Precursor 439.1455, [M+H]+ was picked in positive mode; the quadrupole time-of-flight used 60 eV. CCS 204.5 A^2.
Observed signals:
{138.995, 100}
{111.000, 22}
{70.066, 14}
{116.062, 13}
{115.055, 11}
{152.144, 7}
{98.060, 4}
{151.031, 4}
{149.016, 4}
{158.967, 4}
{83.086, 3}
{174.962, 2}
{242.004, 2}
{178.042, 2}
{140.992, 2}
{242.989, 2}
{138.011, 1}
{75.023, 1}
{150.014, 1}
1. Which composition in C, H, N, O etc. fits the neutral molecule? C21H27ClN2O4S
2. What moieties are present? amide; lactam; sulfone; benzene ring; aryl chloride
3. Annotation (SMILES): O=C1C(NC(=O)C2(S(=O)(=O)c3ccc(Cl)cc3)CC2)CCCN1C1CCCCC1
